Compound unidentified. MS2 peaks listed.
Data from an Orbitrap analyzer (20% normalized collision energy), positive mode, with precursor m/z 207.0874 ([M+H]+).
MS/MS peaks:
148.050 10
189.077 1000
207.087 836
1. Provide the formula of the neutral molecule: C9H10N4O2
2. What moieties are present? carboxylic acid, pyrazole
3. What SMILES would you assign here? Cn1cc(-c2nn(C)cc2C(=O)O)cn1
